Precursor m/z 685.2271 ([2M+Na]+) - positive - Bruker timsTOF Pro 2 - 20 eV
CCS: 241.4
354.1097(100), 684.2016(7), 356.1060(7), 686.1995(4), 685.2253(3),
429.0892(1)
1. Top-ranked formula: C13H21N3O5S
2. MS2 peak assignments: 354.1097 C13H21N3NaO5S+
